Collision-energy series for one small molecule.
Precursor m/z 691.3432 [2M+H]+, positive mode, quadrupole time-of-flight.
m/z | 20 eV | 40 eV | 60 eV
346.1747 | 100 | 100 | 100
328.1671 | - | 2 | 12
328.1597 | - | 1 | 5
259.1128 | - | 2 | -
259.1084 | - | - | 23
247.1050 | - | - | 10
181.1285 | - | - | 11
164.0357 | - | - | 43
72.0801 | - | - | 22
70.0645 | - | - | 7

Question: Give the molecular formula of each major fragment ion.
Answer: 346.1747 C18H24N3O4+; 328.1671 C18H22N3O3+; 259.1084 C14H15N2O3+; 164.0357 C8H6NO3+; 72.0801 C4H10N+
Question: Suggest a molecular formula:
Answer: C18H23N3O4
Question: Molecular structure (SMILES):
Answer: Cc1ncc(C(=O)O)cc1C(=O)N1CCC(C(=O)N2CCCC2)CC1
